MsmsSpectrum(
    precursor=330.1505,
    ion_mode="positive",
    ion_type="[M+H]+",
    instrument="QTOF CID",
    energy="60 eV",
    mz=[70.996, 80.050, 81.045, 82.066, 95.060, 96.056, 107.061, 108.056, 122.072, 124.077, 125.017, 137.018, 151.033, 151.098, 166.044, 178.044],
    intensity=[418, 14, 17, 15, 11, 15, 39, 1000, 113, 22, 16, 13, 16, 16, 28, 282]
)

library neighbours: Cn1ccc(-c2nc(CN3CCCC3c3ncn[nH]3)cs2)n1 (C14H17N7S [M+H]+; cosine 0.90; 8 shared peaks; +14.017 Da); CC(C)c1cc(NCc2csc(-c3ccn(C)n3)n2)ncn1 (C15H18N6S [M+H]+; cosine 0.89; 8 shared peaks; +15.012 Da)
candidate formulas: C15H19N7S (+2.9 ppm), C13H22F3NO5 (-5.4 ppm), C12H25FNO6P (+8.7 ppm), C15H16FN7O (+9.7 ppm); 45 CHNOPSFCl formulas within 10 ppm
formula: C15H19N7S
smiles: Cn1ccc(-c2nc(CN3CCC(c4ncn[nH]4)CC3)cs2)n1
name: 1-{[2-(1-methyl-1H-pyrazol-3-yl)-1,3-thiazol-4-yl]methyl}-4-(4H-1,2,4-triazol-3-yl)piperidine
